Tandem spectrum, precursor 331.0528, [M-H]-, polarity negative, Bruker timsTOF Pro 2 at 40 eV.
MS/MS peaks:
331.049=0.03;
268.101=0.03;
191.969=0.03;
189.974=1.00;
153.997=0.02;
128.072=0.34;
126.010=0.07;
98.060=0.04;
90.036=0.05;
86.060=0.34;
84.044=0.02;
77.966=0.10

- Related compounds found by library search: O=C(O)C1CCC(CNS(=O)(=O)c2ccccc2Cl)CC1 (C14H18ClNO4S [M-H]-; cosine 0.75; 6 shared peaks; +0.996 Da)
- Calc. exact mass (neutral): 332.0598
- Which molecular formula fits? C13H17ClN2O4S
- Main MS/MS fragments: 189.974 C6H5ClNO2S-, 128.072 C6H10NO2-, 98.060 C5H8NO-, 86.060 C4H8NO-, 77.966 NO2S-
- 2D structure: O=C(CCNS(=O)(=O)c1ccccc1Cl)N1CCOCC1
- Name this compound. 2-chloro-N-[3-(morpholin-4-yl)-3-oxopropyl]benzene-1-sulfonamide
